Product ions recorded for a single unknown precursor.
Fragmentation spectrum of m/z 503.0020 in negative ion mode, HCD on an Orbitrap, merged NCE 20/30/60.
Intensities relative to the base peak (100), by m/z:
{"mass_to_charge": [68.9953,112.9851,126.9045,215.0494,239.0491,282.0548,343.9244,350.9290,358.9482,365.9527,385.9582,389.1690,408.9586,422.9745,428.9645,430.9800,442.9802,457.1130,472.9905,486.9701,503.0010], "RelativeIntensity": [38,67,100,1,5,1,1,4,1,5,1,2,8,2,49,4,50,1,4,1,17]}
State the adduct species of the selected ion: [M-H]-
Enter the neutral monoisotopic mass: 504.0106
What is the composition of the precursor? C17H14F2IN4O4-
Product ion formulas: 472.9905 C16H12F2IN4O3-, 442.9802 C15H10F2IN4O2-, 430.9800 C17H9FIN4O-, 428.9645 C17H7FIN4O-, 126.9045 I-
Write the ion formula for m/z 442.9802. C15H10F2IN4O2-
Provide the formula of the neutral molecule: C17H15F2IN4O4
Substructures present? alcohol, aniline nitrogen, benzene ring, pyridine, pyrimidine, aryl fluoride
Proposed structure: Cn1c(=O)c(F)c(Nc2ccc(I)cc2F)c2c(=O)n(CC(O)CO)cnc21
